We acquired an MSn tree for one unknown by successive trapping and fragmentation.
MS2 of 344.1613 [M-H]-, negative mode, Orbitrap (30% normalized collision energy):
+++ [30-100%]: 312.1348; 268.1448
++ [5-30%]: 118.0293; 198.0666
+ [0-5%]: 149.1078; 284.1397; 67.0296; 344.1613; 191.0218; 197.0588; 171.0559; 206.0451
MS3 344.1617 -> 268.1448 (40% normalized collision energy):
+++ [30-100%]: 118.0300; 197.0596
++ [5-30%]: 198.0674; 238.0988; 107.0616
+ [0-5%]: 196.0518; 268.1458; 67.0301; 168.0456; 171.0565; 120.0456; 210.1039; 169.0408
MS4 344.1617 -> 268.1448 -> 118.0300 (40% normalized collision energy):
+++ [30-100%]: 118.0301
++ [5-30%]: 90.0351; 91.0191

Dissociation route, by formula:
C18H22N3O4- -(C2H4O3)-> C16H18N3O- -(C9H14N2)-> C7H4NO-
formula	C18H23N3O4
smiles	CCC(CC)n1nccc1C(=O)NC(C(=O)OC)c1cccc(O)c1
